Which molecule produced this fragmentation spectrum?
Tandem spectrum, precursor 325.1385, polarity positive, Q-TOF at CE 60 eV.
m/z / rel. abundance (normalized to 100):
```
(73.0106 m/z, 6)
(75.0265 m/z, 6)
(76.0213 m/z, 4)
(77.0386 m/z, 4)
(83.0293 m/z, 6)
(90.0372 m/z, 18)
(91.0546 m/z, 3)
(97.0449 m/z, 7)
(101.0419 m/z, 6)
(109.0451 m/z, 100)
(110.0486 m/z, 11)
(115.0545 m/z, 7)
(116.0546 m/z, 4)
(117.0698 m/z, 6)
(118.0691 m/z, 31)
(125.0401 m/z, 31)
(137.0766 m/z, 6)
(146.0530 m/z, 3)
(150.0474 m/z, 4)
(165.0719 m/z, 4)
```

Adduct [M+H]+ -> M = 325.1385 - 1.0073 = 324.1312 Da
10 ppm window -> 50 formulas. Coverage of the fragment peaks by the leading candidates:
C9H21FN8S2 -0.7 ppm, 92%
C16H21FN2O2S +1.4 ppm, 100%
C13H22F2N2O3S -2.1 ppm, 92%
C11H22ClFN6S +4.0 ppm, 94%
C9H18F2N8OS +6.1 ppm, 97%
On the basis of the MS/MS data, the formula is C16H21FN2O2S (+1.4 ppm; 7 rings and double bonds).
Breaking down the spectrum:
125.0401 C7H6FO+, loss of C9H16N2OS
118.0691 C5H12NS+, loss of C11H10FNO2
115.0545 C9H7+, loss of C7H15FN2O2S
109.0451 C7H6F+, loss of C9H16N2O2S; fluorobenzyl
90.0372 C3H8NS+, loss of C13H14FNO2
Annotated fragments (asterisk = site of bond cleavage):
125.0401 *COc1ccc(F)cc1*
118.0691 *N1CCCSCC1
So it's O=C(NC1CCCOc2ccc(F)cc21)N1CCCSCC1, which fits C16H21FN2O2S.
